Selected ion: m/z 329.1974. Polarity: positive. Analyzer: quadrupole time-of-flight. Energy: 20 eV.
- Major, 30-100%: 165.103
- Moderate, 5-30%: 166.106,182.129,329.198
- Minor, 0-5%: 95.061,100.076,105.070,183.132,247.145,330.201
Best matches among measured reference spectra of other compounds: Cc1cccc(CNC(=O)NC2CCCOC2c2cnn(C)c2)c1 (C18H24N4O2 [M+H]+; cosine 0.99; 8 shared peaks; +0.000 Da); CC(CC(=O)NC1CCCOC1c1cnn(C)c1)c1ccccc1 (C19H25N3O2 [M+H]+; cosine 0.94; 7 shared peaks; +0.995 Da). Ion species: [M+H]+. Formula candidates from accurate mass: C18H24N4O2 (+0.6 ppm), C10H28N6O4S (+2.6 ppm), C13H25ClN8 (+3.2 ppm), C14H20N10 (+8.8 ppm), C18H29FO2S (+8.8 ppm); 30 CHNOPSFCl formulas within 10 ppm. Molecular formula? C18H24N4O2. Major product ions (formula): 182.129 C9H16N3O+; 165.103 C9H13N2O+; 105.070 C8H9+. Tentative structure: Cc1ccccc1CNC(=O)NC1CCCOC1c1cnn(C)c1. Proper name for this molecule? 1-[(2R,3S)-2-(1-methyl-1H-pyrazol-4-yl)oxan-3-yl]-3-[(2-methylphenyl)methyl]urea.
